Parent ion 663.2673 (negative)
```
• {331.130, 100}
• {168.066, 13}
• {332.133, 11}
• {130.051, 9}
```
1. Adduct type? [2M-H]-
2. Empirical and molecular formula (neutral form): C17H20N2O5
3. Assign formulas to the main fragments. 331.130 C17H19N2O5-; 168.066 C8H10NO3-; 130.051 C5H8NO3-
4. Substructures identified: carboxylic acid, amide, lactam, benzene ring, morpholine
5. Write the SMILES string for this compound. Cc1ccc(N2CC(C(=O)N3CCOC(C(=O)O)C3)CC2=O)cc1
6. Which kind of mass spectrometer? Bruker timsTOF Pro 2
7. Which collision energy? 40 eV
8. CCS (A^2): 251.4
